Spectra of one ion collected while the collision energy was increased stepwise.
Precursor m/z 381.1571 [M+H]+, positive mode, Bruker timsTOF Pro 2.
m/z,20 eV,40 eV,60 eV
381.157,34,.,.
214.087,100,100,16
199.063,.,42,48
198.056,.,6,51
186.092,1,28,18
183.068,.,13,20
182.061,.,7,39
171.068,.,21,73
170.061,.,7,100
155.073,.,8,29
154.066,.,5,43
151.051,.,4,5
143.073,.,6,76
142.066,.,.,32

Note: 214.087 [C13H12NO2+] is the top peak at low CE, replaced by 170.061 [C11H8NO+] once the energy is high.
Formula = C20H20N4O4
Name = N-{[2-(3-methoxyphenoxy)pyridin-3-yl]methyl}-5,6-dimethyl-3-oxo-2,3-dihydropyridazine-4-carboxamide
Smiles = O(C)c1cccc(Oc2ncccc2CNC(=O)c2c(C)c(C)n[nH]c2=O)c1
